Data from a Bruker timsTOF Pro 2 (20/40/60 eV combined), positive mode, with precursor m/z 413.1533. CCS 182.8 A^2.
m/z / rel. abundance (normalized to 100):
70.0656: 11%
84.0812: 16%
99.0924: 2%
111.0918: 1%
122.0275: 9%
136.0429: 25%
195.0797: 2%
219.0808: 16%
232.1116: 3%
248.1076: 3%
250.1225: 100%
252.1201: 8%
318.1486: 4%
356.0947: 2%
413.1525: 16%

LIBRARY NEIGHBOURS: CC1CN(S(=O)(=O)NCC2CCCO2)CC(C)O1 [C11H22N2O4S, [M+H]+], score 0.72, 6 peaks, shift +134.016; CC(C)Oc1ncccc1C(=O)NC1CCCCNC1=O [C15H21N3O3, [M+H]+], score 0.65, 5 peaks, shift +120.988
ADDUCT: [M+H]+
CANDIDATE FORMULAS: C17H27F2O7P (-0.5 ppm), C14H28N4O6S2 (+2.4 ppm), C12H25FN8O3S2 (-3.6 ppm), C28H19F3 (+5.2 ppm), C17H29ClO9 (-9.7 ppm); 176 CHNOPSFCl formulas within 10 ppm
FORMULA: C14H28N4O6S2
PRECURSOR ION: C14H29N4O6S2+
SMILES: CC(NS(C)(=O)=O)C(=O)NC1CC(N(C)C(=O)C(C)(C)NS(C)(=O)=O)C1
